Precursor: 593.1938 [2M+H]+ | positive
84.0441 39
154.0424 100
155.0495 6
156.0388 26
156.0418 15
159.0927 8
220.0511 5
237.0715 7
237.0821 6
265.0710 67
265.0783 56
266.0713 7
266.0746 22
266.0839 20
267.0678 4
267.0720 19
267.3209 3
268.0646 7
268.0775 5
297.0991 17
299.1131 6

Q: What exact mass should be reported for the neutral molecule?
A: 296.0928
Q: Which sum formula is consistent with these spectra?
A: C14H17ClN2O3
Q: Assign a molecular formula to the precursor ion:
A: C28H35Cl2N4O6+
Q: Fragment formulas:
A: 297.0991 C14H18ClN2O3+, 154.0424 C8H9ClN+, 84.0441 C4H6NO+
Q: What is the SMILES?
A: C1CC(=O)NC1C(=O)NCC(OC)c1cccc(Cl)c1
Q: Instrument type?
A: Bruker timsTOF Pro 2
Q: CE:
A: 40 eV
Q: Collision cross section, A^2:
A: 233.3
